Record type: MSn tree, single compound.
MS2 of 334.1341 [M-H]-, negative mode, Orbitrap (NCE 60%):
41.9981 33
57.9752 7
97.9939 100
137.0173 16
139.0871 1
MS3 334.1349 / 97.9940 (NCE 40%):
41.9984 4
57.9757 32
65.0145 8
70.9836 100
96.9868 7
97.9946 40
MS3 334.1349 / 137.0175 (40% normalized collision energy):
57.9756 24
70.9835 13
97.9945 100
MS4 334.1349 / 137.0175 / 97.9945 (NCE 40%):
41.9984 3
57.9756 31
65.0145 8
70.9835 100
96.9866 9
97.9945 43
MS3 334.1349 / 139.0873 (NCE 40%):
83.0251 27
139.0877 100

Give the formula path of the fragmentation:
C15H20N5O2S-, minus C9H15N3O2 gives C6H5N2S-, minus C3H3 gives C3H2N2S-
C15H20N5O2S-, minus C8H9N3OS gives C7H11N2O-
- Anyone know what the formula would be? C15H21N5O2S
- Top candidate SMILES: CNC(=O)CN1CCC(NC(=O)c2sc3nccn3c2C)CC1
